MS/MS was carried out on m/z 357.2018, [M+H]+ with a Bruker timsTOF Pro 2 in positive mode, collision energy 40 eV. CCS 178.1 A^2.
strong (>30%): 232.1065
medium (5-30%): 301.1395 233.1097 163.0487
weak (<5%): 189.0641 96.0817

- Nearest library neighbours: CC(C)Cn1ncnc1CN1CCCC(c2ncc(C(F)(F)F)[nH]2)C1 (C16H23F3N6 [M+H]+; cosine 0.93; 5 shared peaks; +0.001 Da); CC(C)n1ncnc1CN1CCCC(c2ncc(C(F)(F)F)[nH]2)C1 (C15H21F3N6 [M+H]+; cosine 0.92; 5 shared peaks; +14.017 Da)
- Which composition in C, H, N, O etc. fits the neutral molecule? C16H23F3N6
- Top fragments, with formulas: 301.1395 C12H16F3N6+; 232.1065 C10H13F3N3+; 189.0641 C8H8F3N2+; 163.0487 C6H6F3N2+
- Losses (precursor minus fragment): C4H8 (butene) to 301.1395
- Can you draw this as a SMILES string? CC(C)(C)n1ncnc1CN1CCCC(c2ncc(C(F)(F)F)[nH]2)C1
